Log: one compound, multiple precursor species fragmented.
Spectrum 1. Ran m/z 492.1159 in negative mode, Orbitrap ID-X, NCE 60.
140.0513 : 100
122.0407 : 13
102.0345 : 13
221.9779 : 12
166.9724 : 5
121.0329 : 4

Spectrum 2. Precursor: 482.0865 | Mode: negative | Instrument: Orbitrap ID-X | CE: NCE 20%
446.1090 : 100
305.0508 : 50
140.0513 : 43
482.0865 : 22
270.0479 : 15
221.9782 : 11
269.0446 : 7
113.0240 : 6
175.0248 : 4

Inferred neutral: 447.1177 from 492.1159 as [M+HCOO]-, 447.1171 from 482.0865 as [M+Cl]-
Q: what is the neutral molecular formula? C22H23ClFN3O2S
Which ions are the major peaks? from the [M+HCOO]- precursor, 140.0513 C7H7FNO-, 122.0407 C7H5FN-, 102.0345 C7H4N-
Which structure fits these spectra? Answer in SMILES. CC(C)(C)c1nc(-c2cccc(Cl)c2)c(CNC(=O)Nc2ccc(CO)c(F)c2)s1
